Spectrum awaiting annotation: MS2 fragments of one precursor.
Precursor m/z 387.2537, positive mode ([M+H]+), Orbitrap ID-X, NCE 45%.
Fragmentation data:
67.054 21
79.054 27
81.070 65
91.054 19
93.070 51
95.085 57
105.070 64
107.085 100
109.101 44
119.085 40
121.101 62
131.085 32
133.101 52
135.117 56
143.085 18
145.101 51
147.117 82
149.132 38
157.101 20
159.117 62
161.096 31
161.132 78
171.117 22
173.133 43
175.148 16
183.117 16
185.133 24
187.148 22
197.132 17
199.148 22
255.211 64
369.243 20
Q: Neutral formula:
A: C24H34O4
Q: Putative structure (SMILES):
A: CC12CCC(O)CC1CCC1C2CCC2(C)C(c3ccc(=O)oc3)CCC12O
Q: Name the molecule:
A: bufalin
